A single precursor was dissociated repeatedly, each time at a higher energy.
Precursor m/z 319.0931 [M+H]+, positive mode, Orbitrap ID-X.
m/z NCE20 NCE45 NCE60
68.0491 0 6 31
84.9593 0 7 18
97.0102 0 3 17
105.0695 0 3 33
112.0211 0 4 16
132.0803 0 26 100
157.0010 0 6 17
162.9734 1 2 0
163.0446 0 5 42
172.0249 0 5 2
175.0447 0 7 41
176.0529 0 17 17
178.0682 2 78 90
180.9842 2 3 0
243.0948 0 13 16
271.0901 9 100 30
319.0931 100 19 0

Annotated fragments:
271.0901 C15H15N2OS+, 243.0948 C14H15N2S+, 105.0695 C8H9+
Elemental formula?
C16H18N2OS2
Predicted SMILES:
CSc1nc2c(c(=O)n1-c1cc(C)cc(C)c1)SC(C)C2
